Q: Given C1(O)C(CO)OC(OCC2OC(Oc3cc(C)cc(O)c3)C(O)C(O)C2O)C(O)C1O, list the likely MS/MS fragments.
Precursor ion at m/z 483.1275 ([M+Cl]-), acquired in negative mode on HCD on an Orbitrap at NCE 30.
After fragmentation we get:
| m/z | intensité | attribution |
| --- | --- | --- |
| 89.0237 | 0.83 | C3H5O3- |
| 101.0238 | 0.50 | C4H5O3- |
| 119.0343 | 0.56 | C4H7O4- |
| 125.0238 | 0.46 | C6H5O3- |
| 179.0554 | 0.42 | C6H11O6- |
| 221.0653 | 0.46 | C8H13O7- |
| 323.0967 | 1.00 | C12H19O10- |
| 447.1495 | 0.59 | C19H27O12- |
